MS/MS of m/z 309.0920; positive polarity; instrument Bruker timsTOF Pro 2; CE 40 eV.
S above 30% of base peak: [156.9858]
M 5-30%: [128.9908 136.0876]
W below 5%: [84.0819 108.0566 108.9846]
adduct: [M+H]+
formula: C14H14ClFN4O
precursor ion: C14H15ClFN4O+
smiles: O=C(c1cccc(Cl)c1F)N1CCCCC1c1nc[nH]n1
